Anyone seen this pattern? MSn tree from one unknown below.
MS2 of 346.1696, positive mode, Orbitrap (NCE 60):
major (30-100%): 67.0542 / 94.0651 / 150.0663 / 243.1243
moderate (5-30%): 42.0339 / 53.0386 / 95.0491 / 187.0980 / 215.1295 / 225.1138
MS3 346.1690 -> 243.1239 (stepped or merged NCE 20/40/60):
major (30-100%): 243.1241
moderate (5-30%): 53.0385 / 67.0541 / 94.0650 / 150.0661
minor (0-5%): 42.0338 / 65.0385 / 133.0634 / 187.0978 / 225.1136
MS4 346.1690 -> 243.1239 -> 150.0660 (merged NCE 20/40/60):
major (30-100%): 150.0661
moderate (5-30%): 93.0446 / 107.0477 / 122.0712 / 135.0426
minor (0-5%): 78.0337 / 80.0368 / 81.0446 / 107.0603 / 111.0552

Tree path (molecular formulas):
C17H24N5OS+ -(C4H9NS)-> C13H15N4O+
Precursor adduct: [M+H]+. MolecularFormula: C17H23N5OS. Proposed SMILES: Cn1c(N2CCCC(C(=O)N3CCSCC3)C2)nc2cccnc21. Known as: 4-(1-{3-methyl-3H-imidazo[4,5-b]pyridin-2-yl}piperidine-3-carbonyl)thiomorpholine.
